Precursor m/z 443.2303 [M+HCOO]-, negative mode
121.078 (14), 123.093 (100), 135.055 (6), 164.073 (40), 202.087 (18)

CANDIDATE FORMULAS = C22H30N4O3 (+0.8 ppm), C19H37ClF2N2S (-3.3 ppm), C22H33ClF2N2 (+5.2 ppm), C22H30F4N2 (-6.1 ppm), C16H35ClN4O5 (+6.3 ppm); 59 CHNOPSFCl formulas within 10 ppm
FORMULA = C22H30N4O3
RDBE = 10
GROUPS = amide, benzene ring, piperidine, pyrazole
SMILES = CCOc1ccc(C(=O)N2CCC(NC(=O)c3cnn(CC(C)C)c3)CC2)cc1
INSTRUMENT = Bruker timsTOF Pro 2
COLLISION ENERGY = 60 eV
CCS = 234.3
